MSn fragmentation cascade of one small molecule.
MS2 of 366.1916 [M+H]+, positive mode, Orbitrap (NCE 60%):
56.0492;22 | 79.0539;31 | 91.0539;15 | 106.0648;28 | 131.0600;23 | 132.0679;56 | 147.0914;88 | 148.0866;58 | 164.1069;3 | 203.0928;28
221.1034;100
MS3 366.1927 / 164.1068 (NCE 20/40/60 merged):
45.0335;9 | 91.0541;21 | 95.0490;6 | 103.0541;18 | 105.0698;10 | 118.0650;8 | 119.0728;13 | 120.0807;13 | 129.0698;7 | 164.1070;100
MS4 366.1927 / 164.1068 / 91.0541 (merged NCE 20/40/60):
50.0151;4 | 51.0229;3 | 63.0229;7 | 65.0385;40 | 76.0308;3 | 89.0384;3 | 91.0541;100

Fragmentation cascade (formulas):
C20H24N5O2+, minus C10H10N4O gives C10H14NO+, minus C3H7NO gives C7H7+
FORMULA	C20H23N5O2
SMILES	c1cccc(C2CN(C(=O)c3cc(-c4c(C)nn(C)c4C)n[nH]3)CCO2)c1
